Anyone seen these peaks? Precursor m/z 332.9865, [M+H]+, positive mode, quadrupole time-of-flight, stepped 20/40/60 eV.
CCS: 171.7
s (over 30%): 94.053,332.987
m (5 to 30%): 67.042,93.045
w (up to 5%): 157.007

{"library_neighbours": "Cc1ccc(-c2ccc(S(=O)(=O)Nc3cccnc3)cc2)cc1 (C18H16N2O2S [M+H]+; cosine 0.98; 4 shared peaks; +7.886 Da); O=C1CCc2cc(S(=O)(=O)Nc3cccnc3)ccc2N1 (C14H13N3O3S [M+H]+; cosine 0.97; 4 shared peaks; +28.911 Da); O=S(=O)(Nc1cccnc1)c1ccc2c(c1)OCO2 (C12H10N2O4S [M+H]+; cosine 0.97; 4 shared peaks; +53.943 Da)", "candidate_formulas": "C12H10Cl2N2O3S (+0.9 ppm), C14H3F2N2O4P (-1.9 ppm), C10H3ClF2N4O5 (+9.7 ppm); 104 CHNOPSFCl formulas within 10 ppm", "formula": "C12H10Cl2N2O3S", "fragments": "94.053 C5H6N2+; 93.045 C5H5N2+", "smiles": "O(C)c1c(S(=O)(=O)Nc2cccnc2)ccc(Cl)c1Cl"}
